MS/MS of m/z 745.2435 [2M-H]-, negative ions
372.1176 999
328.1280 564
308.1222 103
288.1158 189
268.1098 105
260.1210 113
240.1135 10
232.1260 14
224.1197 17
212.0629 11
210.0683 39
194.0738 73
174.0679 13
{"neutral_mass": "373.1249", "formula": "C16H18F3N3O4", "fragments": "372.1176 C16H17F3N3O4-, 328.1280 C15H17F3N3O2-, 194.0738 C9H9FN3O-", "smiles": "CCc1oc(C(=O)NC(c2c(C)nn(C)c2C)C(F)(F)F)cc1C(=O)O", "instrument": "Bruker timsTOF Pro 2", "collision_energy": "stepped 20/40/60 eV", "ccs": "256.6"}
